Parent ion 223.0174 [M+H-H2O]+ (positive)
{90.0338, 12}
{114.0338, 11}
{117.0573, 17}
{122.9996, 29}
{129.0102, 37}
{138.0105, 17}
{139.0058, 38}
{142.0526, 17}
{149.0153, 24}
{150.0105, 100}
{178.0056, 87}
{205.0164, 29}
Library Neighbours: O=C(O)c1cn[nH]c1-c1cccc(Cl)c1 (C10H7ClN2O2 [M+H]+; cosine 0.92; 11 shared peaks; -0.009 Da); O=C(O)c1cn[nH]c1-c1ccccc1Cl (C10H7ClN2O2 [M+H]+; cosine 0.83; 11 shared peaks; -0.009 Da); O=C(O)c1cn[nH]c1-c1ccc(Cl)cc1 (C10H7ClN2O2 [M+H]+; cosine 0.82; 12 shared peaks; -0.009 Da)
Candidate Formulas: C7H2F2N6O2 (-0.2 ppm), C9H8N2O4S (+0.9 ppm), C7H10F2N2OS2 (+1.8 ppm); 13 CHNOPSFCl formulas within 5 ppm
Formula: C9H8N2O4S
Instrument: Orbitrap ID-X
Collision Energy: 60% (normalized)
